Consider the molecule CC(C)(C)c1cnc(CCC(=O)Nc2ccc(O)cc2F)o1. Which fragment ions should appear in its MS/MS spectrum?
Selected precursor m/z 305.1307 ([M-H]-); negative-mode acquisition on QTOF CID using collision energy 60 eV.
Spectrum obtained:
- over 30%: 105.022, 125.029, 147.033
- 5 to 30%: 90.035, 107.038, 118.029, 124.077, 144.046, 146.025, 152.016
- up to 5%: 171.056
CCS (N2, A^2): 174.9
